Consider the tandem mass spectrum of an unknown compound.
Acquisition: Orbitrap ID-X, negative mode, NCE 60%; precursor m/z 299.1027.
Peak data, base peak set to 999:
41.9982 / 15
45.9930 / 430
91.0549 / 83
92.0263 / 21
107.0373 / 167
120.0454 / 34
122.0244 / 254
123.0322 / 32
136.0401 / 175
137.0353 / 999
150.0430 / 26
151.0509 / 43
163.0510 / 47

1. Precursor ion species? [M-H]-
2. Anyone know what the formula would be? C16H16N2O4
3. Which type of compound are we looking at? Benzenoids > Benzene and substituted derivatives > Benzoic acids and derivatives
4. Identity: NPPB
5. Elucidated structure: O=C(O)c1cc([N+](=O)[O-])ccc1NCCCc1ccccc1
